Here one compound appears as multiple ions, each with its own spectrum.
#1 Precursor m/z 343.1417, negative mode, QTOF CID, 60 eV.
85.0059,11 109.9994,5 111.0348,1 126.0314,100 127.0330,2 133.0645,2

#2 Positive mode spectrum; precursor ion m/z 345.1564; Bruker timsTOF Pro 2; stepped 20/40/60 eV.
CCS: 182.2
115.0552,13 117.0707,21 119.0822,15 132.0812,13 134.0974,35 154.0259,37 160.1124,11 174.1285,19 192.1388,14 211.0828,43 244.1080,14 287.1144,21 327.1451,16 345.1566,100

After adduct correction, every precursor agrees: 344.1490 from 343.1417 as [M-H]-; 344.1491 from 345.1564 as [M+H]+.
{"formula": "C17H20N4O4", "fragments": "from the [M+H]+ precursor, 287.1144 C14H15N4O3+, 211.0828 C8H11N4O3+, 154.0259 C5H4N3O3+, 134.0974 C9H12N+, 117.0707 C9H9+", "name": "5-methyl-4-(5-methyl-4-nitro-1H-pyrazole-3-carbonyl)-2-(2-methylphenyl)morpholine", "smiles": "Cc1ccccc1C1CN(C(=O)c2n[nH]c(C)c2[N+](=O)[O-])C(C)CO1"}
